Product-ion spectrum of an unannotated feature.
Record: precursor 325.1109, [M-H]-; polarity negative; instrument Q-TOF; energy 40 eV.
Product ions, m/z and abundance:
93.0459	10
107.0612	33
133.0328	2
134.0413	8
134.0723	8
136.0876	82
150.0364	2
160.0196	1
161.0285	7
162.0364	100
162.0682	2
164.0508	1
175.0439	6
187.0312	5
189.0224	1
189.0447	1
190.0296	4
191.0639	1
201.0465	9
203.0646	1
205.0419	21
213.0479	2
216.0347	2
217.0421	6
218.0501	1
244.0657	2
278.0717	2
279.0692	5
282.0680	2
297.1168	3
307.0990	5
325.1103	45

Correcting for [M-H]-, the parent compound comes out at 325.1109 + 1.0073 = 326.1182 Da.
Of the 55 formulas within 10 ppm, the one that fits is C17H15FN4O2 (+0.8 ppm, RDBE 12).
Explaining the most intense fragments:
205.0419 C10H6FN2O2-, loss of C7H8N2
201.0465 C11H6FN2O-, loss of C6H8N2O
162.0364 C9H5FNO-, loss of C8H9N3O
136.0876 C7H10N3-, loss of C10H4FNO2
134.0723 C7H8N3-, loss of C10H6FNO2
107.0612 C6H7N2-, loss of C11H7FN2O2
93.0459 C5H5N2-, loss of C12H9FN2O2
The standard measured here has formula C17H15FN4O2 and structure c1c[nH]c(C2CCN(C(=O)c3cc4cc(F)ccc4nc3O)C2)n1.
